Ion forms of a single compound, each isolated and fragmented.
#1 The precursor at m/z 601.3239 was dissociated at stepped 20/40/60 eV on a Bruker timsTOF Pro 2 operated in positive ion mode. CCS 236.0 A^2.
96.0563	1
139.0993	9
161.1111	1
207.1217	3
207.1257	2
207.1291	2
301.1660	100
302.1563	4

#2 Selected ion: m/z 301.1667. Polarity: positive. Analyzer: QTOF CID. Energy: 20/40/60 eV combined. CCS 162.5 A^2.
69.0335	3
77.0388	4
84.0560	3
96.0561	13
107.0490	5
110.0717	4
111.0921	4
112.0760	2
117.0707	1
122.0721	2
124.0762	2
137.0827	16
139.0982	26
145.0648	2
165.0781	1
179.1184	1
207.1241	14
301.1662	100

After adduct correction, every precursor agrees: 300.1583 from 601.3239 as [2M+H]+, 300.1594 from 301.1667 as [M+H]+.
Neutral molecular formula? C16H20N4O2
Give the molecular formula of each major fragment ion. from the [M+H]+ precursor, 207.1241 C10H15N4O+, 139.0982 C6H11N4+, 137.0827 C6H9N4+, 107.0490 C7H7O+, 96.0561 C4H6N3+
Elucidated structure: Cc1nnc2n1CCN(C(=O)CCCOc1ccccc1)C2
